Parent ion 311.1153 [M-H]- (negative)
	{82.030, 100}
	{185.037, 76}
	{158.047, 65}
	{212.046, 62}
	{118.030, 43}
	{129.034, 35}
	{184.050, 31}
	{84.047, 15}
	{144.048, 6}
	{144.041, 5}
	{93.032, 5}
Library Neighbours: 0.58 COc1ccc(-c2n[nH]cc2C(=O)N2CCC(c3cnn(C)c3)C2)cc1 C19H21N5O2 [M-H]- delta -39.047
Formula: C16H16N4O3
Fragments: 212.046 C11H6N3O2-; 185.037 C10H5N2O2-; 184.050 C10H6N3O-; 158.047 C9H6N2O-; 82.030 C4H4NO-
Smiles: COc1ccc(-c2n[nH]cc2C(=O)NCc2cc(C)on2)cc1
Instrument: Bruker timsTOF Pro 2
Collision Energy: 60 eV
Ccs: 180.4
